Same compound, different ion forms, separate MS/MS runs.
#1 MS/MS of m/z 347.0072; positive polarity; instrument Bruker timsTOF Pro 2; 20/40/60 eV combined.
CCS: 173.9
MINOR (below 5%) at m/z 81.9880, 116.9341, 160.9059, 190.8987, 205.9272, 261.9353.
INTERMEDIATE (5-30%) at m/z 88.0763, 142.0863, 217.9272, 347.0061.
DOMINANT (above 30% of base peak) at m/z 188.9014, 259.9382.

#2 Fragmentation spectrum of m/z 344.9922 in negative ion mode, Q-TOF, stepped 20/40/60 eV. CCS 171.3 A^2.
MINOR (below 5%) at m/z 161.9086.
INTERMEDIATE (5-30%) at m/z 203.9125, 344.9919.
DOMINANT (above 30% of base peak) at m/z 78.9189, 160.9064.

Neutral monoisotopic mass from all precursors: 345.9999 from 347.0072 as [M+H]+; 345.9995 from 344.9922 as [M-H]-.
{"formula": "C12H15BrN2O3S", "fragments": "from the [M+H]+ precursor, 259.9382 C8H7BrNO2S+; 217.9272 C6H5BrNOS+; 188.9014 C5H2BrOS+; 142.0863 C7H12NO2+; 88.0763 C4H10NO+", "smiles": "O=C(NCCC(=O)N1CCOCC1)c1cc(Br)cs1"}
